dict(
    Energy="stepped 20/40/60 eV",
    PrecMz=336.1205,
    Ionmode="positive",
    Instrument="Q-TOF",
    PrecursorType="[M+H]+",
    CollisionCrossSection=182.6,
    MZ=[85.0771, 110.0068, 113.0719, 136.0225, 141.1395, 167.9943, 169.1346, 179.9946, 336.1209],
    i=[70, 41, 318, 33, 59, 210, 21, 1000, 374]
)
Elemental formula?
C16H21N3OS2
SMILES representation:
CC(C)CC1C(=O)NCCN1Cc1cnc(-c2cccs2)s1
